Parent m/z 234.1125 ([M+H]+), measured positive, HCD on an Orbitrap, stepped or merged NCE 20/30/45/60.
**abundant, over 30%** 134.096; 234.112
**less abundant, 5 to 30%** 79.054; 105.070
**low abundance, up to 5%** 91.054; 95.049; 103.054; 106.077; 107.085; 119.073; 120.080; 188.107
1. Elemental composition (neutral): C13H15NO3
2. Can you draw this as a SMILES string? Cc1cccc(N2CC(C(=O)O)CC2=O)c1C
